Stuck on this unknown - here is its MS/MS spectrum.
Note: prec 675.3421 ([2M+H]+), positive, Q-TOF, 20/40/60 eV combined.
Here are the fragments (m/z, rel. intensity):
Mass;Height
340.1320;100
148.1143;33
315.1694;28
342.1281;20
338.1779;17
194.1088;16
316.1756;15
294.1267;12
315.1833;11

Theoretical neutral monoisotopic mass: 337.1678. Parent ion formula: C42H47N2O6+. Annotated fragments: 338.1779 C21H24NO3+. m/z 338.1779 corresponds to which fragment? C21H24NO3+. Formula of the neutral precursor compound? C21H23NO3. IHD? 11. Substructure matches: carboxylic acid; amide; benzene ring. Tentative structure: CCC(CNC(=O)C1Cc2ccccc2C1)(C(=O)O)c1ccccc1.
